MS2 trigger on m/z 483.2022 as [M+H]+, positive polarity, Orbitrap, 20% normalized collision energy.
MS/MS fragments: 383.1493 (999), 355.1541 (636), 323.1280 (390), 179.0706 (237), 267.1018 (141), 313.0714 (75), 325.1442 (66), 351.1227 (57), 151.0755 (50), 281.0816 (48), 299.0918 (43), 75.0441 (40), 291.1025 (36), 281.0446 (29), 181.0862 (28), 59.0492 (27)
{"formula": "C27H30O8", "smiles": "CC1C(C)CC2=CC(OC)=C(OC)C(=O)C23COc2c4c(cc(c23)C1OC(=O)C(C)=CC)OCO4", "name": "Heteroclitin D", "main_genus": "Kadsura"}
